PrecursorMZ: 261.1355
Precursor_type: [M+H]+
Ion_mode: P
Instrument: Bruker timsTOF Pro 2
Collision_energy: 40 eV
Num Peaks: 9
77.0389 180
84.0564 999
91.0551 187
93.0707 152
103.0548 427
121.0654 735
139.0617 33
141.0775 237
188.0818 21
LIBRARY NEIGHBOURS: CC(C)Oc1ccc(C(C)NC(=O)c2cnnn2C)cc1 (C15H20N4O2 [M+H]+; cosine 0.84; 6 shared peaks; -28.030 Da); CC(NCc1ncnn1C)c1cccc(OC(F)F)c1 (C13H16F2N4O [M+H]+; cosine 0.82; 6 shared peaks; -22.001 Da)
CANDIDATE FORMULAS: C10H17FN4O3 (-0.9 ppm), C13H16N4O2 (+3.5 ppm), C12H21ClN2O2 (-3.6 ppm), C10H20ClF3N2 (+5.8 ppm); 12 CHNOPSFCl formulas within 10 ppm
FORMULA: C13H16N4O2
FRAGMENTS: 141.0775 C5H9N4O+; 139.0617 C5H7N4O+; 121.0654 C8H9O+; 103.0548 C8H7+; 93.0707 C7H9+; 91.0551 C7H7+; 84.0564 C3H6N3+; 77.0389 C6H5+
RDBE: 8
SMILES: CC(c1cccc(O)c1)N(C)C(=O)c1cnnn1C
